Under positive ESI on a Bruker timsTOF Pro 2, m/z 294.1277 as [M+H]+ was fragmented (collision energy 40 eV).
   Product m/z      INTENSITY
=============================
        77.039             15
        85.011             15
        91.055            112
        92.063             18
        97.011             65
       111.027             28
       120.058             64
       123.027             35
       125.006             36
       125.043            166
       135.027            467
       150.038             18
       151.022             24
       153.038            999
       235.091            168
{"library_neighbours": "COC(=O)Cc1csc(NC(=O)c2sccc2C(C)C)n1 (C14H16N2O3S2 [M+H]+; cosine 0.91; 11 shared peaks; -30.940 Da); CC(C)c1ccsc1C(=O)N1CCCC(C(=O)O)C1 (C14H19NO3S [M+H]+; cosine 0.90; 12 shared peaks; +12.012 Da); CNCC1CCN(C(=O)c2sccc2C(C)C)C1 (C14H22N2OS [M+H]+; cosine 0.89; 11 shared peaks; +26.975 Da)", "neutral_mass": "293.1198", "formula": "C14H19N3O2S", "fragments": "235.091 C12H15N2OS+, 125.043 C7H9S+, 123.027 C7H7S+", "groups": "amide, thiophene", "smiles": "CC(=O)NC(C)(C)c1noc(-c2sccc2C(C)C)n1"}
